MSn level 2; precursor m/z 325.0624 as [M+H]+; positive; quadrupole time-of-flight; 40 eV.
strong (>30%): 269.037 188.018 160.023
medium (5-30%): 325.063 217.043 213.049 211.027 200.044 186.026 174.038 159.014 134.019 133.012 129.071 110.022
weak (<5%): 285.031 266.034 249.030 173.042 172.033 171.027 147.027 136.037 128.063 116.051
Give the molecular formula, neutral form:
C15H11F3N2OS
Top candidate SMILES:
C#CCN(CC(F)(F)F)C(=O)c1ccc(-c2cscn2)cc1
